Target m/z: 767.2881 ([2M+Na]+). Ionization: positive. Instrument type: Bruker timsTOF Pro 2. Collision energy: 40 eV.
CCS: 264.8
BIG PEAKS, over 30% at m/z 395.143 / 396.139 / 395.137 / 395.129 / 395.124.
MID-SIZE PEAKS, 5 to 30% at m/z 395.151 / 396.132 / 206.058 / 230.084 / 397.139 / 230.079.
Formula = C20H21FN2O4
Rdbe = 11
Smiles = Cc1ccc(C(=O)NCC(=O)N(CC(=O)O)Cc2ccc(F)cc2)cc1C
